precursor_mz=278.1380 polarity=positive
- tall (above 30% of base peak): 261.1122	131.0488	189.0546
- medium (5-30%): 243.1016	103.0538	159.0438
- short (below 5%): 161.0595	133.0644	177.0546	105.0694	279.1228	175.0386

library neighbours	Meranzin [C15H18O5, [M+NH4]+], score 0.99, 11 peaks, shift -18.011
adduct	[M+NH4]+
candidate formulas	C10H17ClN4O2 (+0.7 ppm), C15H16O4 (-2.6 ppm), C6H18FN4O4P (-3.1 ppm), C7H18ClFN4O3 (-3.7 ppm), C5H18Cl2N8 (+3.9 ppm); 11 CHNOPSFCl formulas within 5 ppm
formula	C15H16O4
fragments	261.1122 C15H17O4+; 189.0546 C11H9O3+; 131.0488 C9H7O+
class	Phenylpropanoids and polyketides > Coumarins and derivatives
np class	Shikimates and Phenylpropanoids; Coumarins
smiles	COc1ccc2ccc(=O)oc2c1CC(=O)C(C)C
name	Isomeranzin
instrument	Orbitrap ID-X
collision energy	stepped or merged NCE 15/20/60
